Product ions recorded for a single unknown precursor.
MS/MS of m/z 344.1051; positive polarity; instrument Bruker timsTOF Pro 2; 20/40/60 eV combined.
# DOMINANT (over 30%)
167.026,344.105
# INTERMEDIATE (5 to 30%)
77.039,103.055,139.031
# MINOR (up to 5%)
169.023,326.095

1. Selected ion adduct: [M+H]+
2. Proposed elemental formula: C19H18ClNO3
3. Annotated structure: Cc1cc(Cl)c(C(=O)Nc2ccc(C3CC3C(=O)O)cc2)cc1C
